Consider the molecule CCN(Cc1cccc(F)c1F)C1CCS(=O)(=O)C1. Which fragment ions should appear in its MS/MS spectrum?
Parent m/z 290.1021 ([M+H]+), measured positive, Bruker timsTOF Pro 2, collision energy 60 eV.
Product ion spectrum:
strong (>30%): 127.0356
medium (5-30%): 101.0198 107.0293
weak (<5%): 77.0386 77.0199
